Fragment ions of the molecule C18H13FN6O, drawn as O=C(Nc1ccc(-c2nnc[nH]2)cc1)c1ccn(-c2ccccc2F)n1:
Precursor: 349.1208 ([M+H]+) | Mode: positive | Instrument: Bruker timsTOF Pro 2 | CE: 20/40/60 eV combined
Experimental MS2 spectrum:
349.122 999
189.047 821
187.062 461
163.068 62
162.067 42
160.049 106
145.041 75
141.046 26
135.052 22
134.042 98
116.050 20
90.035 24
